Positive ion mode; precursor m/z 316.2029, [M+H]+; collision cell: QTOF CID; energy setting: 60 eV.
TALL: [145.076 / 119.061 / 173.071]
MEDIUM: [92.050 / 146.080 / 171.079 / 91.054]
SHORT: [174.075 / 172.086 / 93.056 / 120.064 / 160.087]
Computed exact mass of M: 315.1947
Any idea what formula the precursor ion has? C18H26N3O2+
Annotated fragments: 173.071 C10H9N2O+, 172.086 C10H10N3+, 145.076 C9H9N2+, 119.061 C7H7N2+, 91.054 C7H7+
Note: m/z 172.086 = C10H10N3+
Q: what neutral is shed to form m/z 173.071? C8H17NO
Suggest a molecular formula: C18H25N3O2
Total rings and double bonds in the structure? 8
List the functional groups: methoxy; tertiary amine; pyridine; pyrimidine
Inferred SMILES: COCCN(Cc1cc(=O)n2cc(C)ccc2n1)C1CCCC1
Any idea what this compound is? 2-{[cyclopentyl(2-methoxyethyl)amino]methyl}-7-methyl-4H-pyrido[1,2-a]pyrimidin-4-one
